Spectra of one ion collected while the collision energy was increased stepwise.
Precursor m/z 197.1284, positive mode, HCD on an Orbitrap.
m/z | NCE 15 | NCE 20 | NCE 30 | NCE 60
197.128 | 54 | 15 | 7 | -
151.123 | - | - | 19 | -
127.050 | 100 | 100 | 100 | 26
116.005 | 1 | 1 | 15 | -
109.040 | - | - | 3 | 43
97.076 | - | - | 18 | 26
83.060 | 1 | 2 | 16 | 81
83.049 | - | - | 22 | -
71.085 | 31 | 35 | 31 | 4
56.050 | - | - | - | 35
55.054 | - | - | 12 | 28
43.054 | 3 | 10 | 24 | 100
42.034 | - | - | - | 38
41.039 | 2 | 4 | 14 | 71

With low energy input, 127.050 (C5H7N2O2+) is the prominent product ion; with high energy input, 43.054 (C3H7+) is.
1. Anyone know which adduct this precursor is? [M+H]+
2. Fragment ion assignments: 151.123 C9H15N2+, 127.050 C5H7N2O2+, 109.040 C5H5N2O+, 97.076 C5H9N2+, 83.060 C4H7N2+, 71.085 C5H11+, 55.054 C4H7+, 43.054 C3H7+
3. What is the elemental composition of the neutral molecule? C10H16N2O2
4. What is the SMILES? Cc1c(C(=O)O)cnn1C(C)C(C)C
